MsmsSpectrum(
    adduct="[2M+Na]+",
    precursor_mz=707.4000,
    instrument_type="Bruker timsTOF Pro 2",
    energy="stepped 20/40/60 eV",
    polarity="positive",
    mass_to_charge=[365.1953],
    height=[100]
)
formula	C19H26N4O2
precursor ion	C38H52N8NaO4+
